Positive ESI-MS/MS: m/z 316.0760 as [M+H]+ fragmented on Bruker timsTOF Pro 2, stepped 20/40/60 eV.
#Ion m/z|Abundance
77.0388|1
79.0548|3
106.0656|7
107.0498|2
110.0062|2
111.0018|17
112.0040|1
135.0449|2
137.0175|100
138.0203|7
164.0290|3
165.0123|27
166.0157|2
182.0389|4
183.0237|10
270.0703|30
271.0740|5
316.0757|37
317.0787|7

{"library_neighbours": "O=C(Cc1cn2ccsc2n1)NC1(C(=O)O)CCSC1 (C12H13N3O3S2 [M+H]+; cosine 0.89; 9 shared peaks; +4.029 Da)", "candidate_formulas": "C10H8F3N7O2 (-1.4 ppm), C15H13N3O3S (+3.1 ppm), C7H14F5N3O3S (+3.6 ppm), C17H14ClNO3 (+7.9 ppm); 62 CHNOPSFCl formulas within 10 ppm", "formula": "C15H13N3O3S", "fragments": "270.0703 C14H12N3OS+; 182.0389 C7H8N3OS+; 165.0123 C7H5N2OS+; 164.0290 C7H6N3S+; 137.0175 C6H5N2S+; 106.0656 C7H8N+; 79.0548 C6H7+", "smiles": "O=C(Cc1cn2ccsc2n1)NC(C(=O)O)c1ccccc1"}
